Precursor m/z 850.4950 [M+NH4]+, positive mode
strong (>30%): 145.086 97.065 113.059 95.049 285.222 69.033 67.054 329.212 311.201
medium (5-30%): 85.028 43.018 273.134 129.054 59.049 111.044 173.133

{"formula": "C45H68O14", "precursor_ion": "C45H72NO14+", "fragments": "285.222 C20H29O+; 145.086 C7H13O3+; 113.059 C6H9O2+; 97.065 C6H9O+; 95.049 C6H7O+", "class": "Steroid esters", "np_class": "Terpenoids; Steroids; Pregnane steroids", "name": "Marsdenoside B", "smiles": "CC=C(C)C(=O)OC1C(OC(=O)C(C)=CC)C2C3(C)CCC(OC4CC(OC)C(OC5OC(C)C(O)C(OC)C5O)C(C)O4)CC3CCC23OC32CCC(C(C)=O)C12C", "reported_from": "Marsdenia tenacissima", "instrument": "Orbitrap ID-X, MSn scans merged into one pseudo-MS2", "collision_energy": "stepped or merged NCE 15/20/40/60"}
